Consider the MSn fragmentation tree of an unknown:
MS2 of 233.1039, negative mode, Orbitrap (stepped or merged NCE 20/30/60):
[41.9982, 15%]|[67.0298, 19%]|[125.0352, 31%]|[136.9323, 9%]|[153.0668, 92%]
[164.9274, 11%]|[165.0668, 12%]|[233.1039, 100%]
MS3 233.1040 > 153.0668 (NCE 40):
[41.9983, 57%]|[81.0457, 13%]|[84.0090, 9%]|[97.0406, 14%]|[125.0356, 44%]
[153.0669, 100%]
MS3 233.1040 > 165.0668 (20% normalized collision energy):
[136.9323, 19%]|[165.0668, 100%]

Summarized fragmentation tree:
C11H13N4O2- -(C4H4N2)-> C7H9N2O2-
C11H13N4O2- -(C3H4N2)-> C8H9N2O2-
adduct: [M-H]-
formula: C11H14N4O2
smiles: O=C1NC(Cc2cnc[nH]2)C(=O)N2CCCC12
name: Cyclo(his-pro)
